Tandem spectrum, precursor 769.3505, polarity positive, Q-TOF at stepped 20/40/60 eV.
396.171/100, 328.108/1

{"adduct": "[2M+Na]+", "neutral_mass": "373.1802", "formula": "C20H24FN3O3"}
